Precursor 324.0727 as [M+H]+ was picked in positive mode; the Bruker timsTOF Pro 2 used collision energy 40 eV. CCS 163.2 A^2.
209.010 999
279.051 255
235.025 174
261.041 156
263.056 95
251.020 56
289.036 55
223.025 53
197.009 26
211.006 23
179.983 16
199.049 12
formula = C12H13ClF3N3O2
smiles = FC(F)(F)c1cnc(N2CCCC(O)(C(N)=O)C2)c(Cl)c1
